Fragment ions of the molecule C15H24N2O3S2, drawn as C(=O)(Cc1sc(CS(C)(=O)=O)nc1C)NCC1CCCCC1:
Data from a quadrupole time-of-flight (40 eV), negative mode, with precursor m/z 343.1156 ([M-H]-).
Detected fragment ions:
+++ [30-100%] at m/z 117.9972, 264.1308.
++ [5-30%] at m/z 124.0227, 127.0097, 222.0959, 224.1115, 102.9729, 170.0281, 78.9856, 223.1032, 343.1152, 140.0175.
Ion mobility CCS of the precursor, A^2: 182.9
